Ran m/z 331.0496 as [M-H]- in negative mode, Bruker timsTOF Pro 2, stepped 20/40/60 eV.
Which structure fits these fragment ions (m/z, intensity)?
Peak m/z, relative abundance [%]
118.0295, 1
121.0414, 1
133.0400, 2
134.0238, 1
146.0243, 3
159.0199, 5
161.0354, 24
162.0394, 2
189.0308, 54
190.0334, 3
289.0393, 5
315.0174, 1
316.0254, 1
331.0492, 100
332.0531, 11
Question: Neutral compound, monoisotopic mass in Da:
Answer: 332.0564
Question: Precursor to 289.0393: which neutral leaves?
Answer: C2H2O
Question: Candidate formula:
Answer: C16H13ClN2O4
Question: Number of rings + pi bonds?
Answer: 11
Question: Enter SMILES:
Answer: COc1cc(Cl)ccc1C(=O)Nc1ccc2c(c1)OCC(=O)N2
Question: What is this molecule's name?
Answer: 4-chloro-2-methoxy-N-(3-oxo-3,4-dihydro-2H-1,4-benzoxazin-7-yl)benzamide
